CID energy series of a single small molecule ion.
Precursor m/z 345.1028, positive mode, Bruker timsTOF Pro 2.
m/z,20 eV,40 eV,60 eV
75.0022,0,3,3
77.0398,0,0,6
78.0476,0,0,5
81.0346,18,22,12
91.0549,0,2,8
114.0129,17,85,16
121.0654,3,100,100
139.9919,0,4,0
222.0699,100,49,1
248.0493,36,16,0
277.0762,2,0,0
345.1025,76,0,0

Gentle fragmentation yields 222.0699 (C10H12N3OS+) as the main ion, while stronger fragmentation makes 121.0654 (C8H9O+) the main ion.
adduct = [M+H]+
formula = C16H16N4O3S
name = 1-[(furan-2-yl)methyl]-3-{5-[(4-methoxyphenyl)methyl]-1,3,4-thiadiazol-2-yl}urea
smiles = COc1ccc(Cc2nnc(NC(=O)NCc3ccco3)s2)cc1
